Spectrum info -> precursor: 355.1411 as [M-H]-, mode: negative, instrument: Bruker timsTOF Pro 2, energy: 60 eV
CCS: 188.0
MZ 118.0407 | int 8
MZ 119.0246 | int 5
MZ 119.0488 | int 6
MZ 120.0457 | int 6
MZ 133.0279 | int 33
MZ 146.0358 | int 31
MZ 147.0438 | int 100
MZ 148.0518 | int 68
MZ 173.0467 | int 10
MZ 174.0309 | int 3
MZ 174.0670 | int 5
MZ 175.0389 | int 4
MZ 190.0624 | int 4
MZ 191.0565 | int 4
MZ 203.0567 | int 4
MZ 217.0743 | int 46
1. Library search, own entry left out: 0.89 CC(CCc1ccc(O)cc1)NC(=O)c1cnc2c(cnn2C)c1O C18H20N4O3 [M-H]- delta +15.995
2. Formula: C18H20N4O4
3. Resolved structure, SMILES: COCc1ccc(C2CCCN2C(=O)c2cnc3c(cnn3C)c2O)o1
4. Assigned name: 5-{2-[5-(methoxymethyl)furan-2-yl]pyrrolidine-1-carbonyl}-1-methyl-1H-pyrazolo[3,4-b]pyridin-4-ol
